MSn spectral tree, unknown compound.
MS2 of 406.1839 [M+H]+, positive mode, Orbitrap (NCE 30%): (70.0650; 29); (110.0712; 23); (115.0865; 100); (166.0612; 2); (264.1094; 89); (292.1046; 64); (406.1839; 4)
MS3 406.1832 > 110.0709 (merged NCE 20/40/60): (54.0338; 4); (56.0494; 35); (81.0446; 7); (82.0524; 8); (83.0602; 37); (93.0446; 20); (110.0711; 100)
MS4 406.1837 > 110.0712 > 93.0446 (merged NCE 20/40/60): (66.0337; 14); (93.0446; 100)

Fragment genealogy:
C17H24N7O5+ -(C12H16N4O5)-> C5H8N3+ -(H3N)-> C5H5N2+
1. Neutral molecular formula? C17H23N7O5
2. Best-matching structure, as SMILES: CN1C(=O)CC(C(=O)NC(Cc2cnc[nH]2)C(=O)N2CCCC2C(N)=O)NC1=O
3. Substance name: Taltirelin
